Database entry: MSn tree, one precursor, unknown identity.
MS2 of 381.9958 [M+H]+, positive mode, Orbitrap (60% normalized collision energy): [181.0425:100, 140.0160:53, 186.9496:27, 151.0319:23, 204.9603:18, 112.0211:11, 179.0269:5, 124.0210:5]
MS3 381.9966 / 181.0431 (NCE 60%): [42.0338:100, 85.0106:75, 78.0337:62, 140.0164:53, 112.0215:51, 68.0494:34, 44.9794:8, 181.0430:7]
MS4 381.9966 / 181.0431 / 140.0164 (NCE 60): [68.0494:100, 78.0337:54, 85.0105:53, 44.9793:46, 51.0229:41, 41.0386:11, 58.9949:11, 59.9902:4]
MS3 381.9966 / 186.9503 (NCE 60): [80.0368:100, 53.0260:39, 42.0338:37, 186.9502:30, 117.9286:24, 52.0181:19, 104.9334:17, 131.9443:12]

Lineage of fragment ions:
C13H13BrN5O2S+, minus C5H4BrN3O gives C8H9N2OS+, minus C2H3N gives C6H6NOS+
C13H13BrN5O2S+, minus C8H9N3OS gives C5H4BrN2O+
FORMULA: C13H12BrN5O2S
CLASS: Organoheterocyclic compounds > Thienopyrimidines
SMILES: Cc1nc2sc(C)cc2c(=O)n1NC(=O)c1nn(C)cc1Br
